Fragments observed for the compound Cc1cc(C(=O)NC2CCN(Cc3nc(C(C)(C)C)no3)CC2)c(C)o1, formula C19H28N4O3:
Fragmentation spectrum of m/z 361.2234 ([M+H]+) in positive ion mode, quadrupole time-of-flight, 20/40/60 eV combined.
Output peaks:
[81.034, 3] C5H5O+
[123.045, 100] C7H7O2+
[192.103, 21] C11H14NO2+
[235.146, 83] C13H19N2O2+
[361.224, 26] C19H29N4O3+
